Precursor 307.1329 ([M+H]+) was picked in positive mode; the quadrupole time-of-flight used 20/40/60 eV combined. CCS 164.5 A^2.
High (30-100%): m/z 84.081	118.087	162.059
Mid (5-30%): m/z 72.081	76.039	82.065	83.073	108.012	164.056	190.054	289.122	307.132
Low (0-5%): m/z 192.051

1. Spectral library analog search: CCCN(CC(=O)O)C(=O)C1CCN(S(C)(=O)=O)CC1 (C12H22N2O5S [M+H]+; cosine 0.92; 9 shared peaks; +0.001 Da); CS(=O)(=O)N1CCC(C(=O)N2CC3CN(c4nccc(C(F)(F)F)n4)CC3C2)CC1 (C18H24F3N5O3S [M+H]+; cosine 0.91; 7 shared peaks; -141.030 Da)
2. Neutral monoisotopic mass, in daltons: 306.1249
3. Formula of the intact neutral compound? C12H22N2O5S
4. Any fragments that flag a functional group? 84.081 = tetrahydropyridinium (piperidine type)
5. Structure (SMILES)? CC(C)N(CC(=O)O)C(=O)C1CCN(S(C)(=O)=O)CC1
